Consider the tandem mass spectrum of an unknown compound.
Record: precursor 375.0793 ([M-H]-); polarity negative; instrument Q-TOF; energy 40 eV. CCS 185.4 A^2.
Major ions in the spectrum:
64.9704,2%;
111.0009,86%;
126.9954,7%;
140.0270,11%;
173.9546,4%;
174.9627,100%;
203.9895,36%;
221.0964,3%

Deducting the [M-H]- adduct from the precursor gives 375.0793 + 1.0073 = 376.0866 Da.
Candidate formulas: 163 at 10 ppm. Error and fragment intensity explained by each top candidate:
C10H18F2N4O7S +0.4 ppm, 100%
C15H17N6O2PS -1.5 ppm, 100%
C15H21ClN2O5S +1.6 ppm, 100%
C14H21N2O6PS +2.1 ppm, 100%
C13H20N4O5S2 -2.5 ppm, 100%
C13H20N4O5S2 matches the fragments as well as C15H21ClN2O5S; still, the formula is C15H21ClN2O5S (+1.6 ppm, RDBE 6).
Proposed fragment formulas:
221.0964 C8H17N2O3S-, loss of C7H3ClO2
203.9895 C7H7ClNO2S-, loss of C8H13NO3
174.9627 C6H4ClO2S-, loss of C9H16N2O3
173.9546 C6H3ClO2S-, loss of C9H17N2O3
126.9954 C6H4ClO-, loss of C9H16N2O4S
111.0009 C6H4Cl-, loss of C9H16N2O5S
Substructures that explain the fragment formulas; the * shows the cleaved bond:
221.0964 *S(=O)(=O)N(C)CC1CC(OC)CN1C
203.9895 *c1ccc(S(=O)(=O)N(*)C)c(Cl)c1
174.9627 *c1ccc(S(*)(=O)=O)c(Cl)c1
173.9546 *c1ccc(S(*)(=O)=O)c(Cl)c1
Confirmed: COC1CC(CN(C)S(=O)(=O)c2ccc(C(=O)O)cc2Cl)N(C)C1 (C15H21ClN2O5S).
